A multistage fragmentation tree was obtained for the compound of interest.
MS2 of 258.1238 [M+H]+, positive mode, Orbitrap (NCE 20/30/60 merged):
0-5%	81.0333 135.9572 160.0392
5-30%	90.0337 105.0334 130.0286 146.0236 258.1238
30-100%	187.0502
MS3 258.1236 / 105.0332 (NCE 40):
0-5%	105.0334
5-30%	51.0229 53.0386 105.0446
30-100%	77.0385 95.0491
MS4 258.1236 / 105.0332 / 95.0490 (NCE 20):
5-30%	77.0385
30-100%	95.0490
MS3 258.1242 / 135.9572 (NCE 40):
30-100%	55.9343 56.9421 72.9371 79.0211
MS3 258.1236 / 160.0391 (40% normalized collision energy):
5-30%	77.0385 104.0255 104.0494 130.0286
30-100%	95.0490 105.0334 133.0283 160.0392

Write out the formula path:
C14H16N3O2+, minus C7H11N3O gives C7H5O+
- Predicted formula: C14H15N3O2
- Best-matching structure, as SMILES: Cc1nnc(-c2ccccc2C(=O)N2CCCC2)o1
- Name: 2-methyl-5-[2-(pyrrolidine-1-carbonyl)phenyl]-1,3,4-oxadiazole
